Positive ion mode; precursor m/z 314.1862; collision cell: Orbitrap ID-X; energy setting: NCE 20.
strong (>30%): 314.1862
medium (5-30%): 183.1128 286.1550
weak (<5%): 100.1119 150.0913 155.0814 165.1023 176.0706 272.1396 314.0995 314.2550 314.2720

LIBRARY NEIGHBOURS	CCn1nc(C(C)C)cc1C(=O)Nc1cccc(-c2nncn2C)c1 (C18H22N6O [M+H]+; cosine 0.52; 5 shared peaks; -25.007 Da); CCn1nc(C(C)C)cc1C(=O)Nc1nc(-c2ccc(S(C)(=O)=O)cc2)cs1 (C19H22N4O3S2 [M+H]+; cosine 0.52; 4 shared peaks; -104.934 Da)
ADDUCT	[M+H]+
FORMULA	C18H23N3O2
FRAGMENTS	286.1550 C16H20N3O2+, 176.0706 C10H10NO2+
NEUTRAL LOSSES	C2H4 (ethylene) to 286.1550
SMILES	CCn1nc(C(C)C)cc1C(=O)N1CCc2ccc(O)cc2C1
